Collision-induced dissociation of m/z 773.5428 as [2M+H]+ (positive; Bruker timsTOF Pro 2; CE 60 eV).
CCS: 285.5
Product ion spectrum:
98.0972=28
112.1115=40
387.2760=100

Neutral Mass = 386.2682
Formula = C22H34N4O2
Fragments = 387.2760 C22H35N4O2+; 112.1115 C7H14N+; 98.0972 C6H12N+
Groups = amide; tertiary amine; benzene ring; piperidine
Smiles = Cc1ccc(NC(=O)CN2CCC(C)CC2)cc1NC(=O)CN1CCCCC1
